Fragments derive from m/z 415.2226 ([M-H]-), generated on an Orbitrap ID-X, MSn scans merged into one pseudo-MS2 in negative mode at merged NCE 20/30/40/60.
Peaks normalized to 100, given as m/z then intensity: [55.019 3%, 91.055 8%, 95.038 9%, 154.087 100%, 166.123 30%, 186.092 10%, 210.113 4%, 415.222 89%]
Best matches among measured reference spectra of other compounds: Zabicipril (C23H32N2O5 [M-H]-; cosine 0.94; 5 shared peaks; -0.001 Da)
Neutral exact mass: 416.2311
Possible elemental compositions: C16H35ClF2N6S (-0.4 ppm), C23H32N2O5 (-3.0 ppm), C22H38FO2PS (-3.7 ppm), C17H30F2N8S (+4.0 ppm), C19H36N4O2S2 (+4.6 ppm); 41 CHNOPSFCl formulas within 5 ppm
Which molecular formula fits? C23H32N2O5
Compound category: Organic acids and derivatives > Carboxylic acids and derivatives > Amino acids, peptides, and analogues
Candidate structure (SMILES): CCOC(=O)C(CCc1ccccc1)NC(C)C(=O)N1C(C(=O)O)CC2CCCC21
Name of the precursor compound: Ramipril (Altace)
